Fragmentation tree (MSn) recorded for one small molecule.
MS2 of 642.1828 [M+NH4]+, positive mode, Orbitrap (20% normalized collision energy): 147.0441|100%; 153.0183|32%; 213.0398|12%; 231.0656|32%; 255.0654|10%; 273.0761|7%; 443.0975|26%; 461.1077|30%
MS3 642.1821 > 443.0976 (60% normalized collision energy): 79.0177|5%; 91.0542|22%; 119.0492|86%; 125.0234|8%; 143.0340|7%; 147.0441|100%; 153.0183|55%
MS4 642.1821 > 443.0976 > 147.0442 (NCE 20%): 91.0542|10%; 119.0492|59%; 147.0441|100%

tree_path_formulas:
C31H32NO14+ -(C9H13NO4)-> C22H19O10+ -(C13H12O8)-> C9H7O2+
Q: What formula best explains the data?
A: C31H28O14
Q: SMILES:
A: O=C(C=Cc1ccc(O)cc1)OCC1OC(OC(=O)c2cc(O)c(O)c(O)c2)C(OC(=O)C=Cc2ccc(O)cc2)C(O)C1O
